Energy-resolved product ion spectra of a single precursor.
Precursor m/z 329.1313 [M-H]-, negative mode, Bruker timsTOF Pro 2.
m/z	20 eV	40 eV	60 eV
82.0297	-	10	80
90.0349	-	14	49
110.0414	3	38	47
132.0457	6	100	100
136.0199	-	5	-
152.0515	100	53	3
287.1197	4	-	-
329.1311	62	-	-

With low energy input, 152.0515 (C8H7FNO-) is the prominent product ion; with high energy input, 132.0457 (C8H6NO-) is.
1. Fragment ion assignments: 152.0515 C8H7FNO-; 132.0457 C8H6NO-; 110.0414 C6H5FN-; 90.0349 C6H4N-
2. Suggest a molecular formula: C18H19FN2O3
3. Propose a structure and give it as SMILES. COC(C)c1cccc(NC(=O)c2cc(NC(C)=O)ccc2F)c1
4. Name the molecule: 5-acetamido-2-fluoro-N-[3-(1-methoxyethyl)phenyl]benzamide
